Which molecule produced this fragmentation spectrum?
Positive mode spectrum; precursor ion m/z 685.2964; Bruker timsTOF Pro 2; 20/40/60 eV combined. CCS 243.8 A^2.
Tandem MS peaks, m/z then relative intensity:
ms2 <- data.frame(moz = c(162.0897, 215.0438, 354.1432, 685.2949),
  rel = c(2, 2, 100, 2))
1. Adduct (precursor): [2M+Na]+
2. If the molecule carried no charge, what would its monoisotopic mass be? 331.1532
3. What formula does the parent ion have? C34H42N6NaO8+
4. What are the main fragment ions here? 354.1432 C17H21N3NaO4+
5. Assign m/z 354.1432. C17H21N3NaO4+
6. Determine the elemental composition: C17H21N3O4
7. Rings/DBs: 9
8. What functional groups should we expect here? carboxylic acid; amide; benzene ring; piperidine; imidazole
9. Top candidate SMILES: O=C(O)CCC1CCCCN1C(=O)Cn1c(=O)[nH]c2ccccc21
